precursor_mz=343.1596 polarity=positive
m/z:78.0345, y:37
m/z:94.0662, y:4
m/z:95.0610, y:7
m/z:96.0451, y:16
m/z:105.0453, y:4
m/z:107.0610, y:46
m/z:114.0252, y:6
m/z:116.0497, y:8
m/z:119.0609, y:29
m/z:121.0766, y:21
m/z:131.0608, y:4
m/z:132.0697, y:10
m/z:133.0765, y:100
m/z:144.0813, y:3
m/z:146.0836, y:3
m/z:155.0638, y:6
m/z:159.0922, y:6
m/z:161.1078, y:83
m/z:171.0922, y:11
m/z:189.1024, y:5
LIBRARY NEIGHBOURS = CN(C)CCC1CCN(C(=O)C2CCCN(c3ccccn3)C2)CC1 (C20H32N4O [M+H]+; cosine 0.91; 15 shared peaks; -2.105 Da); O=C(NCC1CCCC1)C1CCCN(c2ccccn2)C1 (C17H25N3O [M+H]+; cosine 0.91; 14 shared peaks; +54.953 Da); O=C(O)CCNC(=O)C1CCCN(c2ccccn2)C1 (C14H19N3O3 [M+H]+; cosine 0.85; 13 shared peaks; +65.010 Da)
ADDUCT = [M+H]+
CANDIDATE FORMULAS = C15H29ClFO3P (-1.1 ppm), C18H22N4OS (+2.6 ppm), C10H18F4N8O (-4.8 ppm), C7H19F5N8O2 (-8.2 ppm), C12H27ClN4O3S (+9.0 ppm); 54 CHNOPSFCl formulas within 10 ppm
FORMULA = C18H22N4OS
SMILES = Cc1csc(N(C(=O)C2CCCN(c3ccccn3)C2)C2CC2)n1
INSTRUMENT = Bruker timsTOF Pro 2
COLLISION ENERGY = 60 eV
CCS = 179.6
